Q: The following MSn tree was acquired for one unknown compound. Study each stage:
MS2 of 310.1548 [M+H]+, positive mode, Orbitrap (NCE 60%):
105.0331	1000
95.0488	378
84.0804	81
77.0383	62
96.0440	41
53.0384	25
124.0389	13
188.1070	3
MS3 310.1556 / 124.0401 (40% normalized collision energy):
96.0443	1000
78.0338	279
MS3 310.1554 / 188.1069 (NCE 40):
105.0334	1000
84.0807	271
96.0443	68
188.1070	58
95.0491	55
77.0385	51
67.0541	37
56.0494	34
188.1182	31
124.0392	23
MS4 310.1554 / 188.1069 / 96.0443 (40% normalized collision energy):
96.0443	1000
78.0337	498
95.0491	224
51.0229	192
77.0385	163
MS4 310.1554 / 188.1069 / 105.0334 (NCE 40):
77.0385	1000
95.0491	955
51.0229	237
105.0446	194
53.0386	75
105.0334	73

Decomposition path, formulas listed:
C18H20N3O2+, minus C6H6N2O gives C12H14NO+, minus C7H8 gives C5H6NO+
C18H20N3O2+, minus C6H6N2O gives C12H14NO+, minus C5H9N gives C7H5O+
- Provide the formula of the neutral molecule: C18H19N3O2
- Best-matching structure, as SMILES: c1cccc(C(=O)NC2CCCN(C(=O)c3ccccc3)C2)n1
